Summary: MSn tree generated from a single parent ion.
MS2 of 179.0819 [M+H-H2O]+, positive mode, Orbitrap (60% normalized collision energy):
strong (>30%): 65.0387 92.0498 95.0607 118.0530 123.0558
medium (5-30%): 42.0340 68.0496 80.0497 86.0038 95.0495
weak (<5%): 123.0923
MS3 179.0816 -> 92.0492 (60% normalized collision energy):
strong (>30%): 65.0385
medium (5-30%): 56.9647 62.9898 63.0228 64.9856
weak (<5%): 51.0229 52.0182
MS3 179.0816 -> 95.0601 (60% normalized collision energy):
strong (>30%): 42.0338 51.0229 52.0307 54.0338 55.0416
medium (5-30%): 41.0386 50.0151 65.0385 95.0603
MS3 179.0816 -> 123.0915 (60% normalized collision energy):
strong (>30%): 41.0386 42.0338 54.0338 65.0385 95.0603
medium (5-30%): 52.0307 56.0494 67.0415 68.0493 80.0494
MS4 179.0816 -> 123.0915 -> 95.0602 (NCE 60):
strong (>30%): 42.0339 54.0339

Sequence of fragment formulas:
C9H11N2O2+ -(C3H5NO2)-> C6H6N+
C9H11N2O2+ -(C4H4O2)-> C5H7N2+
C9H11N2O2+ -(C2O2)-> C7H11N2+ -(C2H4)-> C5H7N2+
1. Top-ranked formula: C9H12N2O3
2. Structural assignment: Cn1cc(C(=O)O)c(C2CCOC2)n1
